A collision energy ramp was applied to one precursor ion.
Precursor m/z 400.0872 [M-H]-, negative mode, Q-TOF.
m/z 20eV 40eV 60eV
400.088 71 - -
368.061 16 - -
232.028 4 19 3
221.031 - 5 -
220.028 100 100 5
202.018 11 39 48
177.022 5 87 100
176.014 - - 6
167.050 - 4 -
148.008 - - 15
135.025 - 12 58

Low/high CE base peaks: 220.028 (C10H7ClN3O-) / 177.022 (C9H6ClN2-).
Fragment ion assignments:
368.061 C19H12ClFN3O2-; 232.028 C11H7ClN3O-; 220.028 C10H7ClN3O-; 202.018 C10H5ClN3-; 177.022 C9H6ClN2-; 135.025 C8H4FO-
Provide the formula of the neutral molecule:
C20H17ClFN3O3
SMILES:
COC(=O)C(CNC(=O)c1c[nH]nc1-c1ccc(Cl)cc1)c1ccc(F)cc1
